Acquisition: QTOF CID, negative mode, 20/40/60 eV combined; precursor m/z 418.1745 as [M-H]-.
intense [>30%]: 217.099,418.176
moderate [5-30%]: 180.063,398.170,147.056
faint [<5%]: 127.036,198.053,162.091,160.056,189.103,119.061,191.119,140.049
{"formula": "C22H24F3N3O2", "groups": "amide; urea; benzene ring; trifluoromethyl", "smiles": "CC(C)C(=O)Nc1cccc(CNC(=O)N2CCc3cccc(C(F)(F)F)c3C2)c1"}
